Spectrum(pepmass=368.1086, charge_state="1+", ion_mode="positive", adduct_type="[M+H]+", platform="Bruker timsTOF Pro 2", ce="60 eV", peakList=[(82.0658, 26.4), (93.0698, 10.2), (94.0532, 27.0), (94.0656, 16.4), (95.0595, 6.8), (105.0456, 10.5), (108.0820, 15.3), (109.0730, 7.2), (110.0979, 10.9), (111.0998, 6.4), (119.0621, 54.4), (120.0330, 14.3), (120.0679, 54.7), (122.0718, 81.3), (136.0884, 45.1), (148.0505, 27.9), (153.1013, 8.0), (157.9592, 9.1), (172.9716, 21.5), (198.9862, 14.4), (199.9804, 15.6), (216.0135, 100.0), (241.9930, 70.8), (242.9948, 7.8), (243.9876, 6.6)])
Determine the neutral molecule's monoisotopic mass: 367.1008
Which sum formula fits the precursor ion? C15H23BrN5O+
Peak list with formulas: 241.9930 C8H9BrN3O+; 216.0135 C7H11BrN3+; 122.0718 C6H8N3+; 120.0679 C7H8N2+; 119.0621 C7H7N2+
m/z 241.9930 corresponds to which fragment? C8H9BrN3O+
What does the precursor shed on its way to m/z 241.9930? C7H14N2
Elemental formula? C15H22BrN5O
What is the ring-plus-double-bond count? 7
Which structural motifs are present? secondary amine, aniline nitrogen, urea, pyridine, piperidine, pyrrolidine, aryl bromide
Inferred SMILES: CN(C)c1cc(NC(=O)NC2CC3CCC(C2)N3)ncc1Br
